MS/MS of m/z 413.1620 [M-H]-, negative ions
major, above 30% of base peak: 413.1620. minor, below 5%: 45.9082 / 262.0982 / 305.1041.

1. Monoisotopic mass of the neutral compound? 414.1692
2. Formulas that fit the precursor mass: C24H22N4O3 (+0.2 ppm), C17H27F4N2O3P (-0.6 ppm), C14H28F2N6O2S2 (+2.3 ppm); 74 CHNOPSFCl formulas within 5 ppm
3. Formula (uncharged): C24H22N4O3
4. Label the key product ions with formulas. 305.1041 C17H13N4O2-
5. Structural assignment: CC(NC(=O)OCc1ccccc1)c1ccc(C(=O)Nc2ccnc3[nH]ccc23)cc1
6. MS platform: Orbitrap ID-X
7. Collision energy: NCE 20%
